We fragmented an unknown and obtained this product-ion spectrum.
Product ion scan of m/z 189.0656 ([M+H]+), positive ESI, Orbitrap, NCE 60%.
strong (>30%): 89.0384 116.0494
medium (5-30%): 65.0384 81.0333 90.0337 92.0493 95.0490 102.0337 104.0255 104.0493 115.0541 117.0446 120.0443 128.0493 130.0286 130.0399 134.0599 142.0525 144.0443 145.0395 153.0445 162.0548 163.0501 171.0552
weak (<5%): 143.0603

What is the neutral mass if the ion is [M+H]+? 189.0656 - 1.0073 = 188.0583 Da.
Note: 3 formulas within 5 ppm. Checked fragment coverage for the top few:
C10H8N2O2 -1.4 ppm, 94%
C7H12ClF3 +1.9 ppm, 0%
C5H9ClN6 +3.2 ppm, 2%
Anyone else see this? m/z 89.0384 fits C7H5+ from C10H8N2O2 but nothing from C5H9ClN6.
Most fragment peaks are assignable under C10H8N2O2, so it is kept (-1.4 ppm, RDBE 8).
Product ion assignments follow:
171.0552 C10H7N2O+, loss of water (H2O)
153.0445 C10H5N2+, loss of two waters (H4O2)
142.0525 C9H6N2+, loss of CH3O2
128.0493 C9H6N+, loss of CH3NO2
104.0255 C7H4O+, loss of C3H5N2O
95.0490 C6H7O+, loss of C4H2N2O
89.0384 C7H5+, loss of C3H4N2O2
Substructure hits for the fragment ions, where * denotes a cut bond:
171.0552 *C(=O)c1ccccc1-n1cccn1
142.0525 *c1ccccc1-n1cccn1
104.0255 *C(=O)c1ccccc1*
The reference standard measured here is 2-(1H-pyrazol-1-yl)benzoic acid, C10H8N2O2, O=C(O)c1ccccc1-n1cccn1.
